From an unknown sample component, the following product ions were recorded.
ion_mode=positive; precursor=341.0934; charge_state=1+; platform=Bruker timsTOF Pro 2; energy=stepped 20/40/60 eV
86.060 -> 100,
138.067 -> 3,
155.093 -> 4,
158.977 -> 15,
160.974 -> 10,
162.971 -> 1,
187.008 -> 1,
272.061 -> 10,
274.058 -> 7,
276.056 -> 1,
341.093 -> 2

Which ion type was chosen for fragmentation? [M+H]+. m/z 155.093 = C6H11N4O+. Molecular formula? C15H18Cl2N4O. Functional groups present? amide, benzene ring, aryl chloride. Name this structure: N-[2-(2,6-dichlorophenyl)propan-2-yl]-4-(1H-1,2,4-triazol-1-yl)butanamide. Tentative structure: CC(C)(NC(=O)CCCn1cncn1)c1c(Cl)cccc1Cl.
